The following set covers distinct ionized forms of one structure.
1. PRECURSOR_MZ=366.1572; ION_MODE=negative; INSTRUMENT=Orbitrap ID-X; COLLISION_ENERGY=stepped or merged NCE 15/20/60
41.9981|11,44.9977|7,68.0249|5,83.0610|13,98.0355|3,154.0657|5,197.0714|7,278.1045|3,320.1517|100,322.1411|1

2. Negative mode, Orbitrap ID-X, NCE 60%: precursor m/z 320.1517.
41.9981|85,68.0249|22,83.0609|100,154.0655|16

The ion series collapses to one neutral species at 321.1590 from 366.1572 as [M+HCOO]-; 321.1590 from 320.1517 as [M-H]-.
1. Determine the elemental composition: C18H19N5O
2. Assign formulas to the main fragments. from the [M-H]- precursor, 154.0655 C11H8N-, 68.0249 C2H2N3-, 41.9981 CNO-
3. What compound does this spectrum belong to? 5-phenyl-N-{[1-(propan-2-yl)-1H-1,2,4-triazol-5-yl]methyl}pyridine-3-carboxamide
4. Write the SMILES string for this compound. CC(C)n1ncnc1CNC(=O)c1cncc(-c2ccccc2)c1
